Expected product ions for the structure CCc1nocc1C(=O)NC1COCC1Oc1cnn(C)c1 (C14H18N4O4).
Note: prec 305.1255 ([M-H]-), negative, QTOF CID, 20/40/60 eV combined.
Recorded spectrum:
97.0413 | 100 <C4H5N2O->
206.0939 | 99
108.0457 | 82 <C6H6NO->
250.0826 | 35
152.0348 | 26 <C7H6NO3->
305.1245 | 16 <C14H17N4O4->
208.0735 | 3 <C9H10N3O3->
Collision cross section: 167.0
